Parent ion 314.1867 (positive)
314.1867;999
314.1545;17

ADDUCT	[M+H]+
FORMULA	C18H23N3O2
INSTRUMENT	Orbitrap ID-X
COLLISION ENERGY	20% (normalized)
